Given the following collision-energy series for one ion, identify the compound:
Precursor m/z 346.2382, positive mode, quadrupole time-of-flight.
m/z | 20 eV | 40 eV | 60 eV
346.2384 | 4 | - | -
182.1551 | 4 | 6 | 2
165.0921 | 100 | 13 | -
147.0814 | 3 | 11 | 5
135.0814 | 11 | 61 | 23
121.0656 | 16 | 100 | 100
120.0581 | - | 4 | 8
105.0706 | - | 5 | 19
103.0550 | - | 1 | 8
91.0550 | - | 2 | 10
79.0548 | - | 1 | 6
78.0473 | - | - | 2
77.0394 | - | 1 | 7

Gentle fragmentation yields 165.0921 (C10H13O2+) as the main ion, while stronger fragmentation makes 121.0656 (C8H9O+) the main ion.
- Precursor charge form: [M+H]+
- Empirical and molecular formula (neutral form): C21H31NO3
- In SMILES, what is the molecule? COc1ccc(C(CCO)NC(=O)C2CCCC3CCCCC32)cc1
